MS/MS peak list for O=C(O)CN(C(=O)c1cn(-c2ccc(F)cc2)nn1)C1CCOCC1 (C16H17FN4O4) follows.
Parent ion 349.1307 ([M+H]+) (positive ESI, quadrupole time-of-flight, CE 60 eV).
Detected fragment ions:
95.031[32]
107.030[35]
109.043[23]
134.041[100]
135.047[87]
136.055[17]
162.035[20]
162.039[25]
